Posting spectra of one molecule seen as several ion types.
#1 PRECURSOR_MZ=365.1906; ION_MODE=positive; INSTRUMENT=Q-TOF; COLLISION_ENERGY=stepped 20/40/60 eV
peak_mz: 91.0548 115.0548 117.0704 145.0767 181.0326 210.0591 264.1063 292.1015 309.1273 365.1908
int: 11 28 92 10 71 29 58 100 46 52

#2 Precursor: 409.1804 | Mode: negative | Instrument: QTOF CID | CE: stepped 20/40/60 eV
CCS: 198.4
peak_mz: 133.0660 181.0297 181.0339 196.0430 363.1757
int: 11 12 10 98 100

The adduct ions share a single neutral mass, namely 364.1833 from 365.1906 as [M+H]+; 364.1822 from 409.1804 as [M+HCOO]-.
1. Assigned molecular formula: C19H28N2O3S
2. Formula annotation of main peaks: from the [M+HCOO]- precursor, 363.1757 C19H27N2O3S-, 196.0430 C9H10NO2S-, 181.0339 C9H9O2S-
3. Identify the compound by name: N-tert-butyl-1-(2,3-dihydro-1H-indene-5-sulfonyl)piperidine-4-carboxamide
4. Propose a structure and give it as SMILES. CC(C)(C)NC(=O)C1CCN(S(=O)(=O)c2ccc3c(c2)CCC3)CC1
